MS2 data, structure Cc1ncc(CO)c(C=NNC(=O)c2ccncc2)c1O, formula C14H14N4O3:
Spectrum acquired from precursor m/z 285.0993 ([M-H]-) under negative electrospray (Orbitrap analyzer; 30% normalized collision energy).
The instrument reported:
# intense [>30%]
163.0513 [C8H7N2O2-] 136.0515 [C6H6N3O-] 121.0406 [C6H5N2O-] 41.9982 [CNO-]
# moderate [5-30%]
285.0994 [C14H13N4O3-] 148.0404 [C8H6NO2-]
# faint [<5%]
147.0562 [C8H7N2O-] 122.0246 [C6H4NO2-] 57.0091
